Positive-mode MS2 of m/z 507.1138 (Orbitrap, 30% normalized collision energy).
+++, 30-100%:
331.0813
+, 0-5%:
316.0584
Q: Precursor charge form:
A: [M+H]+
Q: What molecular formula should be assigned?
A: C23H22O13
Q: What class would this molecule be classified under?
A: Flavonoid glycosides
Q: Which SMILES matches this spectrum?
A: COc1cc(-c2oc3cc(OC4OC(C(=O)O)C(O)C(O)C4O)cc(O)c3c(=O)c2OC)ccc1O
